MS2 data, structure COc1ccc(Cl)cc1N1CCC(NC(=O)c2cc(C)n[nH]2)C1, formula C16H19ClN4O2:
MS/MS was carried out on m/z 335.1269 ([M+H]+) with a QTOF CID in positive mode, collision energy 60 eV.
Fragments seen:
m/z (Th);RelativeIntensity
104.050;37
109.040;88
154.006;95
167.014;100
180.022;13
194.037;65
